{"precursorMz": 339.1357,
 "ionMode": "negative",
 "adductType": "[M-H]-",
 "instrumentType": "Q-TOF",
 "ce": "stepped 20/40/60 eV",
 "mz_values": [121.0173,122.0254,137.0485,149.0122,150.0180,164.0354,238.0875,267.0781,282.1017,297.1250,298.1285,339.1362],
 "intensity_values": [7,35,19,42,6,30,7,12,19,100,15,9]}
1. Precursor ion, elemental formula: C19H19N2O4-
2. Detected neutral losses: C2H2O (ketene) to 297.1250
3. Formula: C19H20N2O4
4. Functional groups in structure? amide, methoxy, benzene ring
5. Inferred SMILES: COc1ccc(NC(=O)C2Cc3ccccc3N2C(C)=O)cc1OC
